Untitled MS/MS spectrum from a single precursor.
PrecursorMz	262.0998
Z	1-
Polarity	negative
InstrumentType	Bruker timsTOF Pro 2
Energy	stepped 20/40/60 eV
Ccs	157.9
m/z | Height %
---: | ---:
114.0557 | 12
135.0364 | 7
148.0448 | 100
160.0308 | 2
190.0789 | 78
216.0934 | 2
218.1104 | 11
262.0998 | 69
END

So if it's [M-H]-, the molecule itself is 262.0998 + 1.0073 = 263.1071 Da.
Candidates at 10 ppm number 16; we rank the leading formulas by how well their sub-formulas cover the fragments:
C13H14FN3O2 +0.3 ppm, 100%
C14H18NO2P -1.7 ppm, 99%
C8H17N5O3S +7.1 ppm, 95%
C11H19FNO3P -6.0 ppm, 63%
C11H13F4N3 +9.6 ppm, 51%
Most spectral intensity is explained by C13H14FN3O2; it sits at +0.3 ppm with RDBE 8.
Can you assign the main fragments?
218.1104 C12H13FN3-, loss of carbon dioxide (CO2)
190.0789 C10H9FN3-, loss of C3H4O2
148.0448 C8H5FN2-, loss of C5H8NO2
135.0364 C7H4FN2-, loss of C6H9NO2
114.0557 C5H8NO2-, loss of C8H5FN2
Hence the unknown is O=C(O)C1CCCN1Cc1nc2c(F)cccc2[nH]1, corresponding to C13H14FN3O2.
